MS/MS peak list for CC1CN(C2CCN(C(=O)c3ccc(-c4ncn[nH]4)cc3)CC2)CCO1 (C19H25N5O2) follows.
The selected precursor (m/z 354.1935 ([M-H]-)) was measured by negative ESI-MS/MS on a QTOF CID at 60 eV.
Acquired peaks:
dominant (30-100%): 143.0491 [C10H7O-] 157.0648 [C11H9O-] 199.0629 [C10H7N4O-] 253.1096 [C14H13N4O-]
intermediate (5-30%): 211.0619 [C11H7N4O-] 212.0697 213.0786 [C11H9N4O-] 354.1924 [C19H24N5O2-]
CCS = 202.7
